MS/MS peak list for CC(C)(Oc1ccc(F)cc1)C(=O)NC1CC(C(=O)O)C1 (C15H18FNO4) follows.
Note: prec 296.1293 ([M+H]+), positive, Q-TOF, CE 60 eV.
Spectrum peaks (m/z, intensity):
[68.050,8] (C4H6N+)
[70.041,13] (C4H6O+)
[71.049,10] (C4H7O+)
[75.025,19]
[77.039,14] (C6H5+)
[81.034,26] (C5H5O+)
[83.086,42]
[84.044,63] (C4H6NO+)
[84.081,72] (C5H10N+)
[91.055,10]
[94.064,15] (C6H8N+)
[95.030,75] (C6H4F+)
[98.061,19] (C5H8NO+)
[99.043,8] (C5H7O2+)
[111.066,9]
[112.077,20] (C6H10NO+)
[113.040,31] (C6H6FO+)
[125.040,19]
[138.092,100] (C8H12NO+)
[156.102,23] (C8H14NO2+)
